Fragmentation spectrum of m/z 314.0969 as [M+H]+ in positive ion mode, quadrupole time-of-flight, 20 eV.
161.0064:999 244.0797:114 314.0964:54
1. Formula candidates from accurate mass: C16H15N3O2S (+3.6 ppm), C13H13F2N3O4 (+7.1 ppm), C11H15F4N3OS (+7.8 ppm), C13H11N7O3 (-8.7 ppm); 54 CHNOPSFCl formulas within 10 ppm
2. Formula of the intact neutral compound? C16H15N3O2S
3. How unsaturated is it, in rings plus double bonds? 11
4. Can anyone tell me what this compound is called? 1-(1-benzothiophene-2-carbonyl)-2-(1,2,4-oxadiazol-3-yl)piperidine
5. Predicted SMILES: O=C(c1cc2ccccc2s1)N1CCCCC1c1ncon1
